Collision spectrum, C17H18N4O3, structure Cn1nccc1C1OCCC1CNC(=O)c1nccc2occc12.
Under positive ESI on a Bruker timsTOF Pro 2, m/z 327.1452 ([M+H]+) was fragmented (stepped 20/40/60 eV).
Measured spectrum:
327.146 [58] 175.051 [832] 165.103 [369] 163.051 [20] 153.103 [197]
147.092 [26] 146.024 [307] 136.040 [40] 135.092 [39] 134.085 [28]
123.092 [29] 122.084 [23] 119.062 [25] 118.030 [999] 106.066 [23]
95.062 [33] 90.035 [48] 83.050 [41]
CCS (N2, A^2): 173.5
